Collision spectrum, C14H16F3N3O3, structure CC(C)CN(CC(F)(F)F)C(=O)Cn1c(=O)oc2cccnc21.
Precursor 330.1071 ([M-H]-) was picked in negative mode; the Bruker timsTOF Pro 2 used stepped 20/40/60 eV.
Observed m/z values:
330.108 843 C14H15F3N3O3-
310.102 662 C14H14F2N3O3-
290.095 687 C14H13FN3O3-
242.094 175
233.025 410
213.018 138
191.026 289
157.028 128
135.020 999 C6H3N2O2-
